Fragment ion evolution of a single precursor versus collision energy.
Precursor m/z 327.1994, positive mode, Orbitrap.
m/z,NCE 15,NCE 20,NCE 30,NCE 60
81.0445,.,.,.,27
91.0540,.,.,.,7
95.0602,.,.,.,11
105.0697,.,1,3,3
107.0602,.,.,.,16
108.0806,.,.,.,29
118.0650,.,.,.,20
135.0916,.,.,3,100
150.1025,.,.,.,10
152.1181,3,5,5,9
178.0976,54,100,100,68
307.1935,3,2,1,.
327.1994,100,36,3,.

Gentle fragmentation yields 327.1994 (C16H25F2N4O+) as the main ion, while stronger fragmentation makes 135.0916 (C8H11N2+) the main ion.
1. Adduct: [M+H]+
2. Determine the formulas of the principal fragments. 178.0976 C9H12N3O+, 150.1025 C8H12N3+, 135.0916 C8H11N2+, 118.0650 C8H8N+, 108.0806 C7H10N+, 107.0602 C6H7N2+, 95.0602 C5H7N2+, 81.0445 C4H5N2+
3. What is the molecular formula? C16H24F2N4O
4. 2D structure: C1CN(C(=O)NCC2CCCCC2(F)F)CCC1c1cnc[nH]1
